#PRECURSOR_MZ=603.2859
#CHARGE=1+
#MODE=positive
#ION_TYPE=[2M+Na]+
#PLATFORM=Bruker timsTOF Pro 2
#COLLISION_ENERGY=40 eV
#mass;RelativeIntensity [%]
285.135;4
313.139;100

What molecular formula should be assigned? C13H18N6O2. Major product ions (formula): 313.139 C13H18N6NaO2+.
